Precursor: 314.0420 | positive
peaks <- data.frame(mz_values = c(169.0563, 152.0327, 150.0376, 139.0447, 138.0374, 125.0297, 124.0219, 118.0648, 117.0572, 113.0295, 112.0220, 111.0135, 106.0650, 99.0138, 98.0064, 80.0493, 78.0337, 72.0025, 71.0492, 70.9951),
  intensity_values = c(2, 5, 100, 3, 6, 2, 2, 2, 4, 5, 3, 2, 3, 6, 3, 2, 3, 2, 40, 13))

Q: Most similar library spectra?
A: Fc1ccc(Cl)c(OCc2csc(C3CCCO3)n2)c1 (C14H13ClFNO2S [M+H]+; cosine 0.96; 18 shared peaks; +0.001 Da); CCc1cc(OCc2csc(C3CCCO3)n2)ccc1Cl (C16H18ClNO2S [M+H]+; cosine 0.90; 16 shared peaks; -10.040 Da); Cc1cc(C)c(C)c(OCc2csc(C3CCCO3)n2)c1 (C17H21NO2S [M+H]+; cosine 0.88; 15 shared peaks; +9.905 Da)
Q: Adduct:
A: [M+H]+
Q: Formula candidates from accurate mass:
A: C14H13ClFNO2S (+2.5 ppm), C14H8ClN5O2 (-6.2 ppm), C7H7F4N7OS (-6.9 ppm); 77 CHNOPSFCl formulas within 10 ppm
Q: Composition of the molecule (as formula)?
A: C14H13ClFNO2S
Q: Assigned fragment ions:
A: 150.0376 C8H8NS+, 139.0447 C7H9NS+, 138.0374 C7H8NS+, 113.0295 C5H7NS+, 99.0138 C4H5NS+, 71.0492 C4H7O+
Q: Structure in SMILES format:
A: Fc1c(Cl)cccc1OCc1csc(C2CCCO2)n1
Q: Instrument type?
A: Bruker timsTOF Pro 2
Q: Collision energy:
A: 60 eV
Q: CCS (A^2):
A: 165.6
